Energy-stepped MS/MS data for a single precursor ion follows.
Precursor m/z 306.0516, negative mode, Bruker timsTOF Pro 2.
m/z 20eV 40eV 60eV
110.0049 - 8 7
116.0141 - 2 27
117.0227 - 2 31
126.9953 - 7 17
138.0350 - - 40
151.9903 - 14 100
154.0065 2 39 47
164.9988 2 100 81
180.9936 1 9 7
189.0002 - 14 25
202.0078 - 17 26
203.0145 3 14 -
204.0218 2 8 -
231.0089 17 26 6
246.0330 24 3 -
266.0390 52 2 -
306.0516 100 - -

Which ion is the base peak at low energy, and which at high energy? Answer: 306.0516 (C13H12ClF3NO2-) and 151.9903 (C7H3ClNO-), respectively.
{"adduct": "[M-H]-", "fragments": "266.0390 C13H10ClFNO2-; 246.0330 C13H9ClNO2-; 203.0145 C11H6ClNO-; 164.9988 C8H4ClNO-; 154.0065 C7H5ClNO-; 151.9903 C7H3ClNO-; 126.9953 C6H4ClO-; 116.0141 C7H2NO-", "formula": "C13H13ClF3NO2", "smiles": "COc1cc(Cl)ccc1CNC(=O)C1CC1C(F)(F)F"}
